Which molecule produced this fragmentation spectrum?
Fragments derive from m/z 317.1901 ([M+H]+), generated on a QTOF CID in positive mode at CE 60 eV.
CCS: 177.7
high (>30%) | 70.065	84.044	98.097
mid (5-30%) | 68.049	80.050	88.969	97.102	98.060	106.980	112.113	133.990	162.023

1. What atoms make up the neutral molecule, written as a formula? C15H28N2O3S
2. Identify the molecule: N-cyclopropyl-2-[(4-methylcyclohexyl)sulfamoyl]-N-(propan-2-yl)acetamide
3. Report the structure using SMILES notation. CC1CCC(NS(=O)(=O)CC(=O)N(C(C)C)C2CC2)CC1
